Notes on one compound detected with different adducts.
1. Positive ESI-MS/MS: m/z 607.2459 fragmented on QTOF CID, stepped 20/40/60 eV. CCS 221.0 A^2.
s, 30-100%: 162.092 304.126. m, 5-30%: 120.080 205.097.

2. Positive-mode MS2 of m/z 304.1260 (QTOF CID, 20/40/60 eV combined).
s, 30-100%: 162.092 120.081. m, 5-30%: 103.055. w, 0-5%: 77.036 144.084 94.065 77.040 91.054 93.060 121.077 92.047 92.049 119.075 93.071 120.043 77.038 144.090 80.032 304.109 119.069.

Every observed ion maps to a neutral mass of 303.1193 from 607.2459 as [2M+H]+, 303.1187 from 304.1260 as [M+H]+.
formula: C13H16F3N3O2
fragments: from the [M+H]+ precursor, 103.055 C8H7+, 94.065 C6H8N+
smiles: CC(=O)Nc1cccc(C(C)NC(=O)NCC(F)(F)F)c1
